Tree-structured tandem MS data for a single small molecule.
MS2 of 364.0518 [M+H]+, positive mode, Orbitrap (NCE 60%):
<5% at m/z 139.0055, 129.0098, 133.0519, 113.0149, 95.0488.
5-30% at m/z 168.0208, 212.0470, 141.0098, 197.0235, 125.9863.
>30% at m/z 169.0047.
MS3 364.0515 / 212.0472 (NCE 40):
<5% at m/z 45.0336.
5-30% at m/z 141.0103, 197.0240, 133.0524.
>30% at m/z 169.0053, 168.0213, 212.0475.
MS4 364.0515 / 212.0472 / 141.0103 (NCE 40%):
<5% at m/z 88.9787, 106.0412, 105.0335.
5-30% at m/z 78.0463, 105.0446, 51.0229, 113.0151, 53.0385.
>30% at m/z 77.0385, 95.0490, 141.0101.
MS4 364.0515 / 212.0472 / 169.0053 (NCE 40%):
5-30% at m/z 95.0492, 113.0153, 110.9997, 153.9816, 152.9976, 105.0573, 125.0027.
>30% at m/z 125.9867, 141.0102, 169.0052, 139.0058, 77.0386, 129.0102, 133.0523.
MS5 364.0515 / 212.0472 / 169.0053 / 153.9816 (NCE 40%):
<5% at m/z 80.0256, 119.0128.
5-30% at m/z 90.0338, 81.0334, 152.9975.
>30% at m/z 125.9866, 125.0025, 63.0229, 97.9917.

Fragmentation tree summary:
C16H15ClN3O3S+, minus C6H4N2OS gives C10H11ClNO2+, minus C3H5NO gives C7H6ClO+
C16H15ClN3O3S+, minus C6H4N2OS gives C10H11ClNO2+, minus C2H5N gives C8H6ClO2+, minus CH3 gives C7H3ClO2+
State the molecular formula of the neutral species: C16H14ClN3O3S
Molecular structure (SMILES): COc1cc(Cl)ccc1C(=O)NCCn1cnc2ccsc2c1=O
